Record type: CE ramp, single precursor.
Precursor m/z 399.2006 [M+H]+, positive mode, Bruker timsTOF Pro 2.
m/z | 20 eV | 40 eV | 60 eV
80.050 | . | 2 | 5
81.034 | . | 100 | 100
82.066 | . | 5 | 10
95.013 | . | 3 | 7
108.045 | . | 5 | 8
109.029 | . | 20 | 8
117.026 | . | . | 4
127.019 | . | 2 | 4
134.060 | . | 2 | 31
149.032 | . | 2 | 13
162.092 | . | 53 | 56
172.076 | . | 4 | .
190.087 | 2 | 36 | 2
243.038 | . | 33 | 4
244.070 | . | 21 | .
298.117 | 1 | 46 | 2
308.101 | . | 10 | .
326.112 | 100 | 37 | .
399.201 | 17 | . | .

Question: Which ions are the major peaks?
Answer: 326.112 C15H15F3N3O2+, 298.117 C14H15F3N3O+, 244.070 C10H9F3N3O+, 190.087 C11H12NO2+, 162.092 C10H12NO+, 149.032 C5H4F3N2+, 134.060 C8H8NO+, 109.029 C6H5O2+
Question: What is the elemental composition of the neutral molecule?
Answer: C19H25F3N4O2
Question: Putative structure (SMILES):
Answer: c1cc(CN(CC)CC)oc1C(=O)N1CCCC(n2ccc(C(F)(F)F)n2)C1
Question: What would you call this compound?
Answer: diethyl[(5-{3-[3-(trifluoromethyl)-1H-pyrazol-1-yl]piperidine-1-carbonyl}furan-2-yl)methyl]amine
